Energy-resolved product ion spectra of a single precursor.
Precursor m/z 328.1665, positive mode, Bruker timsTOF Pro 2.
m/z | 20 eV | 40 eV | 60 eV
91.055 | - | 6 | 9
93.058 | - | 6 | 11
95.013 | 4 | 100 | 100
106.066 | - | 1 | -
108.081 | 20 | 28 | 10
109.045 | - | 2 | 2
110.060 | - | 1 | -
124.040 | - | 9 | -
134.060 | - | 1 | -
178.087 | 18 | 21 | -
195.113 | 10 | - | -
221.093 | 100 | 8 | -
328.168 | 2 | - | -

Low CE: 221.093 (C11H13N2O3+) most intense. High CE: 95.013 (C5H3O2+) most intense.
1. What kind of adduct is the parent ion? [M+H]+
2. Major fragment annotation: 221.093 C11H13N2O3+, 178.087 C10H12NO2+, 108.081 C7H10N+, 95.013 C5H3O2+, 93.058 C6H7N+
3. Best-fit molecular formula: C18H21N3O3
4. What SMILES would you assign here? Cc1cccc(NC(=O)NC2CCN(C(=O)c3ccco3)CC2)c1
